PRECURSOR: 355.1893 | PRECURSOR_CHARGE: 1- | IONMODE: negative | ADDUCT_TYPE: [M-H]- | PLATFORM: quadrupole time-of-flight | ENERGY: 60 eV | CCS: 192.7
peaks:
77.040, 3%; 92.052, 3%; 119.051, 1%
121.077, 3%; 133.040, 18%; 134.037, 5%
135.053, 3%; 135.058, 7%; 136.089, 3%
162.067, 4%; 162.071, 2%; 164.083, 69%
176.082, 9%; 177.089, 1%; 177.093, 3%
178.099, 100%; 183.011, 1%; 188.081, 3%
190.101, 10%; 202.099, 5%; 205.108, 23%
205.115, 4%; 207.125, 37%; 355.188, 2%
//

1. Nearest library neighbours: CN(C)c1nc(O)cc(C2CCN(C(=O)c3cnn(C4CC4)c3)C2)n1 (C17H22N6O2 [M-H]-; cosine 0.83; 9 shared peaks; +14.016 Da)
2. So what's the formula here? C18H24N6O2
3. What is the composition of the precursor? C18H23N6O2-
4. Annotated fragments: 202.099 C11H12N3O-; 190.101 C10H12N3O-; 178.099 C9H12N3O-; 164.083 C8H10N3O-; 135.058 C7H7N2O-; 134.037 C6H4N3O-
5. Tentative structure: CN(C)c1nc(O)cc(C2CCN(C(=O)c3cn(C)nc3C3CC3)C2)n1
